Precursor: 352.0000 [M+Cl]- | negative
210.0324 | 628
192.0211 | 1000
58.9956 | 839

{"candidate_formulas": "C12H12ClNO7 (+1.2 ppm), C13H16ClNO2S2 (-1.6 ppm), C11H12NO8P (+1.7 ppm), C9H13ClFNO8 (-2.4 ppm); 36 CHNOPSFCl formulas within 5 ppm", "formula": "C13H16ClNO2S2", "smiles": "O=C(NCC1(O)CSCCSC1)c1cccc(Cl)c1", "instrument": "Orbitrap ID-X", "collision_energy": "NCE 60%"}
